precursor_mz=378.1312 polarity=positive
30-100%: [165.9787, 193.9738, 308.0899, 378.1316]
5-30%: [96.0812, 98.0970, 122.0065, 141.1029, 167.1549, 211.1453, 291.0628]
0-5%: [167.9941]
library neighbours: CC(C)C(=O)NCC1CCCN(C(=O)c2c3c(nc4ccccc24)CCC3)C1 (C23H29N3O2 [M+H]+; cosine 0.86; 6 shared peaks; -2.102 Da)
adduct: [M+H]+
candidate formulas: C15H24NO8P (-0.1 ppm), C20H18F3NO3 (+0.1 ppm), C18H23N3O2S2 (+2.0 ppm), C17H19N3O7 (+4.3 ppm), C13H27Cl2FN3O2P (+9.9 ppm); 110 CHNOPSFCl formulas within 10 ppm
formula: C18H23N3O2S2
groups: amide, piperidine, thiophene, thiazole
smiles: CCCC(=O)NCC1CCCN(C(=O)c2cnc(-c3ccsc3)s2)C1
name: N-({1-[2-(thiophen-3-yl)-1,3-thiazole-5-carbonyl]piperidin-3-yl}methyl)butanamide
instrument: Bruker timsTOF Pro 2
collision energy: stepped 20/40/60 eV
ccs: 193.9
